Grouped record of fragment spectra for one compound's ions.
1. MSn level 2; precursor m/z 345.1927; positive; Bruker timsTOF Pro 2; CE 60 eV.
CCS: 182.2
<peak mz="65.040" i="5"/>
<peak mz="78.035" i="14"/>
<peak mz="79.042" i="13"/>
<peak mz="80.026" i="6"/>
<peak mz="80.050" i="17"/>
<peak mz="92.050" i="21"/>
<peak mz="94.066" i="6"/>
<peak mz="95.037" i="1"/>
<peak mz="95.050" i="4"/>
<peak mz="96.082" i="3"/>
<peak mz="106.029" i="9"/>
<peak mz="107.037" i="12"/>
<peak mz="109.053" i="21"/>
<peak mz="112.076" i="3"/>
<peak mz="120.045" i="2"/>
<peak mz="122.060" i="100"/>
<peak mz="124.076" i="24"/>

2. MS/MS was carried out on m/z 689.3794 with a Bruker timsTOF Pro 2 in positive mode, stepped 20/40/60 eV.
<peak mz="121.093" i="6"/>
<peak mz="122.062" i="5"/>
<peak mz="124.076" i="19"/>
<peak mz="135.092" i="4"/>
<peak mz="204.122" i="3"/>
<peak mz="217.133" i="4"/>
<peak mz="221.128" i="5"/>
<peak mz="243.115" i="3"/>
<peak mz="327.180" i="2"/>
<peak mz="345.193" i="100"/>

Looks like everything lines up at 344.1854 from 345.1927 as [M+H]+; 344.1861 from 689.3794 as [2M+H]+ neutral.
- Elemental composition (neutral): C18H24N4O3
- Write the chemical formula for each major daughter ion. from the [2M+H]+ precursor, 345.193 C18H25N4O3+; 221.128 C12H17N2O2+; 217.133 C13H17N2O+; 135.092 C8H11N2+; 124.076 C7H10NO+
- In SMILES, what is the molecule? COc1cncc(CN2CCCC(O)(Cc3nc(C4CC4)no3)C2)c1
